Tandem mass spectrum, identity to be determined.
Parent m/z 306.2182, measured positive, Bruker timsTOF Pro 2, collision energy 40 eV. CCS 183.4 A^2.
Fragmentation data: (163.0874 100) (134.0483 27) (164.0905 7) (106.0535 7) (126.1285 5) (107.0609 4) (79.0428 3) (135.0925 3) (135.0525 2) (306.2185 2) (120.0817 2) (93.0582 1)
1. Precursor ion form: [M+H]+
2. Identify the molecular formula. C17H27N3O2
3. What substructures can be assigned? urea, pyridine, morpholine
4. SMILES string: CCC(NC(=O)N1CC(C)(C)OC(C)(C)C1)c1ccncc1
